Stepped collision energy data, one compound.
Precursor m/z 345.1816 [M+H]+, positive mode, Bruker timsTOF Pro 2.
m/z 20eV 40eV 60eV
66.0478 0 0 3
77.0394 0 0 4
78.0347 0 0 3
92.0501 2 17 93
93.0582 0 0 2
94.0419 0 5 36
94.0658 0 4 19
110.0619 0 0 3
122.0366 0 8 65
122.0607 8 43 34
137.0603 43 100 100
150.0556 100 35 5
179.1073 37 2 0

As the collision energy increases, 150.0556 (C8H8NO2+) gives way to 137.0603 (C8H9O2+) as the dominant ion.
Question: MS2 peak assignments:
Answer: 179.1073 C11H15O2+; 150.0556 C8H8NO2+; 137.0603 C8H9O2+; 122.0607 C7H8NO+; 122.0366 C7H6O2+; 94.0658 C6H8N+; 94.0419 C6H6O+; 92.0501 C6H6N+
Question: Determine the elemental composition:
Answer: C19H24N2O4
Question: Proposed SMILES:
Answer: C(NC(=O)Cn1cccc(C)c1=O)c1ccc(OCCC)c(OC)c1
